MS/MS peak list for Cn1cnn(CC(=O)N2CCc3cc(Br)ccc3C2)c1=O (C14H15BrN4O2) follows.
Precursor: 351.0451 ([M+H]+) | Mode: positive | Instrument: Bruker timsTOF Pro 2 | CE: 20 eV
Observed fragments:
>30%: 112.0510 [C4H6N3O+], 140.0462 [C5H6N3O2+], 351.0459 [C14H16BrN4O2+]
5-30%: 212.0080 [C9H11BrN+]
<5%: 224.0075 [C10H11BrN+]
CCS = 173.3
